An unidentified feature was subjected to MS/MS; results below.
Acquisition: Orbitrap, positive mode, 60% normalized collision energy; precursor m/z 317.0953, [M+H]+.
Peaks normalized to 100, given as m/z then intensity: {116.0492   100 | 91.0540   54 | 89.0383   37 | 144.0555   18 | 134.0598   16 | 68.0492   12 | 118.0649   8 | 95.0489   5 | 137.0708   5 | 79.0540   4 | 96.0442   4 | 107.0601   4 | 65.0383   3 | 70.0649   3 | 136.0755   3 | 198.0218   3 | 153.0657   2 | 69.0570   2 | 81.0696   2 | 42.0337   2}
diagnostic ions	70.0649 = pyrrolinium (proline/pyrrolidine immonium)
formula	C16H16N2O3S
smiles	Cc1cccc(S(=O)(=O)N2CC3C4C=CC(O4)C3C2)c1C#N
